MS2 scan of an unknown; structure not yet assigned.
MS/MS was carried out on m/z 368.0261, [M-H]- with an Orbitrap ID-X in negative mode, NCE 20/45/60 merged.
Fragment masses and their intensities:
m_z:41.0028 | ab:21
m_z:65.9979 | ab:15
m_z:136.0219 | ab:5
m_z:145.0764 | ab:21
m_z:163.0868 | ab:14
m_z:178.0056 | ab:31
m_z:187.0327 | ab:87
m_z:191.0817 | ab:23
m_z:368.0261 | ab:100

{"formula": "C18H12ClN3O2S", "smiles": "N#Cc1c(NC(=O)c2cc(-c3ccccc3Cl)on2)sc2c1CCC2"}
